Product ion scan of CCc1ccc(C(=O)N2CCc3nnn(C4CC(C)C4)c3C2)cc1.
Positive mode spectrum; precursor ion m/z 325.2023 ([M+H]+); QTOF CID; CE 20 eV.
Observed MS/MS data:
Ion m/z,I(rel) %
80.050,3
133.065,41
150.092,2
188.107,3
229.134,23
257.140,72
325.203,100
CCS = 185.6
